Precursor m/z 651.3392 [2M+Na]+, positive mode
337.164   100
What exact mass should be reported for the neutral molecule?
314.1743
Molecular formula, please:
C17H22N4O2
Key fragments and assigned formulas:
337.164 C17H22N4NaO2+
Instrument:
Bruker timsTOF Pro 2
Energy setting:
20 eV
Collision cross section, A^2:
245.2
